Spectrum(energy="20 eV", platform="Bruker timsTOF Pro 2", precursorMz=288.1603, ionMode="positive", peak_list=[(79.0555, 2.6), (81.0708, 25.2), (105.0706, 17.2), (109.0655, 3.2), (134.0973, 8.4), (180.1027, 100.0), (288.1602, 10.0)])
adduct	[M+H]+
formula	C17H21NO3
groups	carboxylic acid, amide, benzene ring
smiles	c1cccc(CCN(CC(=O)O)C(=O)C2CC=CCC2)c1
